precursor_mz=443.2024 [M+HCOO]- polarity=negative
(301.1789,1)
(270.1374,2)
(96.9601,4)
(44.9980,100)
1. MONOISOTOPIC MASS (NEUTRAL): 398.2042
2. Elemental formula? C18H25F3N6O
3. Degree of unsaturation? 8
4. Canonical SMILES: CCCN(CCC)C(=O)c1cc2n(n1)C(C(F)(F)F)CC(c1cnn(C)c1)N2
5. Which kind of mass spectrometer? Orbitrap ID-X
6. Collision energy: NCE 60%
